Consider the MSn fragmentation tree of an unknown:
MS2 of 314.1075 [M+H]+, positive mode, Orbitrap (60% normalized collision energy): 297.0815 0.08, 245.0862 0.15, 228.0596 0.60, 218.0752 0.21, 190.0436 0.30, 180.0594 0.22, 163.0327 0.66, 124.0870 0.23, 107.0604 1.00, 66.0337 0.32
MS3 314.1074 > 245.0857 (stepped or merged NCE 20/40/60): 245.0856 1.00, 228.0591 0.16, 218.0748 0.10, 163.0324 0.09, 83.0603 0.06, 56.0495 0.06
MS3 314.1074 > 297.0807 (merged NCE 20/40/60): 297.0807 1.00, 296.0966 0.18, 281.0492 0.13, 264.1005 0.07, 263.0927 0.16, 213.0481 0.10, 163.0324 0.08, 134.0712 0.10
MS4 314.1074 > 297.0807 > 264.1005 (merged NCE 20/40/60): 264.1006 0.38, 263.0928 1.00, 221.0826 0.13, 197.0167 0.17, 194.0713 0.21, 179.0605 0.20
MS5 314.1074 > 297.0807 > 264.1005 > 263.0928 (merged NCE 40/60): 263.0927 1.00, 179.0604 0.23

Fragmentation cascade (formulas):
C15H16N5OS+ -(H3N)-> C15H13N4OS+ -(HS)-> C15H12N4O+ -(H)-> C15H11N4O+
Q: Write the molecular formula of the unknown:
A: C15H15N5OS
Q: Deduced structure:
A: Cc1nc2c(c(=O)[nH]1)CN(c1ncnc3sc(C)c(C)c13)C2
